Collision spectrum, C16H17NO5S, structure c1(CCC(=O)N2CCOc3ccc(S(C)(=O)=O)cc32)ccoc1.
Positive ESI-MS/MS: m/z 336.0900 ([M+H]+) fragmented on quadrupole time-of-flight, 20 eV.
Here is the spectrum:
81.034 = 120 <C5H5O+> | 95.050 = 484 <C6H7O+> | 123.045 = 1000 <C7H7O2+> | 135.069 = 572 <C8H9NO+> | 214.054 = 868 <C9H12NO3S+>
336.090 = 61 <C16H18NO5S+>
CCS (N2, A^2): 179.2
